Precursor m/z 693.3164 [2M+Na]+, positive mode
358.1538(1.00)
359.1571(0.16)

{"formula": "C20H21N3O2", "instrument": "Bruker timsTOF Pro 2", "collision_energy": "20/40/60 eV combined", "ccs": "252.8"}
